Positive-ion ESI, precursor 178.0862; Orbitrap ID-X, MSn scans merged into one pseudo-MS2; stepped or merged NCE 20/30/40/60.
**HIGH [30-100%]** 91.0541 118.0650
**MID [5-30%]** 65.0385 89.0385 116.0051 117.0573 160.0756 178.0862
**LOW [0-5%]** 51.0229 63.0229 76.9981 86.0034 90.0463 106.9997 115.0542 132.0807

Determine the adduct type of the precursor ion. [M+H]+
What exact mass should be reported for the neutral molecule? 177.0790
Fragment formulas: 160.0756 C10H10NO+, 118.0650 C8H8N+, 91.0541 C7H7+
Losses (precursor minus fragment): H2O (water) to 160.0756; C2H4O2 (acetic acid) to 118.0650
MolecularFormula: C10H11NO2
Compute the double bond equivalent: 6
What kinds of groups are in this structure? carboxylic acid; aniline nitrogen; benzene ring
Best-matching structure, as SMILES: O=C(O)CC1CNc2ccccc21
